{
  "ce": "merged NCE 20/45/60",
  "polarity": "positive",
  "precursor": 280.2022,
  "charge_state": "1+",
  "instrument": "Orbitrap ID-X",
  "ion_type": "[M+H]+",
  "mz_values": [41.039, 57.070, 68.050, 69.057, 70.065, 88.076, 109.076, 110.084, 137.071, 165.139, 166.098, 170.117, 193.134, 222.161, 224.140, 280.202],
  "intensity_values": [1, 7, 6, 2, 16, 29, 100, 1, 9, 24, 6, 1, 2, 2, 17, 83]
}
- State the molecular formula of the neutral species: C15H25N3O2
- Top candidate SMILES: Cc1nn(CC(C)C)c(C)c1CC(=O)N1CC(C)(O)C1
